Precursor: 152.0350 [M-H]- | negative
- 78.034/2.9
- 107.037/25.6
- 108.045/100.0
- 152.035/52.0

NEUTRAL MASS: 153.0426
FORMULA: C7H7NO3
CLASS: Benzoic acids and derivatives
SMILES: Nc1ccc(O)c(C(=O)O)c1
NAME: 5-Aminosalicylic acid
INSTRUMENT: Orbitrap ID-X
COLLISION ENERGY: merged NCE 20/30/60
